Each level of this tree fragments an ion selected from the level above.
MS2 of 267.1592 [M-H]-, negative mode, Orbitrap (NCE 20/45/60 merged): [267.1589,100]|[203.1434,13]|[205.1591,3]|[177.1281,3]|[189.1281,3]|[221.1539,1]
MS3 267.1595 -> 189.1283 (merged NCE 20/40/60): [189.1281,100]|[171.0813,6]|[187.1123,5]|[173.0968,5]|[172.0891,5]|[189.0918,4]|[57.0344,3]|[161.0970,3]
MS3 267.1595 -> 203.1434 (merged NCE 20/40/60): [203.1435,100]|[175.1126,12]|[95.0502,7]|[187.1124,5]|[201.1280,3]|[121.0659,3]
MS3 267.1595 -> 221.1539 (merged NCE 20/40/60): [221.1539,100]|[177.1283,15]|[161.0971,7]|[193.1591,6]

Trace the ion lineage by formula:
C15H23O4- -(C2H6O3)-> C13H17O-
C15H23O4- -(CH4O3)-> C14H19O-
C15H23O4- -(CH2O2)-> C14H21O2-
Question: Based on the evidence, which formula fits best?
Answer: C15H24O4
Question: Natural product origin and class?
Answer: Terpenoids > Sesquiterpenoids > Eudesmane sesquiterpenoids
Question: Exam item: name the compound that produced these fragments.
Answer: 3alpha-hydroxyilicic acid
Question: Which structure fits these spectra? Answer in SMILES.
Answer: C=C(C(=O)O)C1CCC2(C)CCC(O)C(C)(O)C2C1
